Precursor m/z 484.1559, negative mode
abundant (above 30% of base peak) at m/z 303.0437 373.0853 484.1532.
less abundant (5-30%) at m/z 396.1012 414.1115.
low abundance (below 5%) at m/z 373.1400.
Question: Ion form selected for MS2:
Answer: [M-H]-
Question: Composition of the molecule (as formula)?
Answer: C24H25ClFN5O3
Question: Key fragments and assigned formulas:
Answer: 373.0853 C21H14ClN4O-
Question: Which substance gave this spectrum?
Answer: Afatinib
Question: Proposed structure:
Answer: CN(C)CC=CC(=O)Nc1cc2c(Nc3ccc(F)c(Cl)c3)ncnc2cc1OC1CCOC1
Question: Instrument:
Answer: Orbitrap ID-X
Question: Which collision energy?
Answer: NCE 20%
